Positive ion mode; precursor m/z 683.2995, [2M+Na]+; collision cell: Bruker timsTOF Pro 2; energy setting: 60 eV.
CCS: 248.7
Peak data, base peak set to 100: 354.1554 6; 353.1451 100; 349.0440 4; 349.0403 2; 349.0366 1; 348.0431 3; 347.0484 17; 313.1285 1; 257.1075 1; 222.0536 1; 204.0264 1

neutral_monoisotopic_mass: 330.1555. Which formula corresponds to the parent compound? C16H21F3N2O2. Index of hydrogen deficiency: 6. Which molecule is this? 1-(2,2,2-trifluoroethyl)-3-(2,3,5-trimethylpiperidine-1-carbonyl)-1,2-dihydropyridin-2-one. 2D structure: CC1CC(C)C(C)N(C(=O)c2cccn(CC(F)(F)F)c2=O)C1.
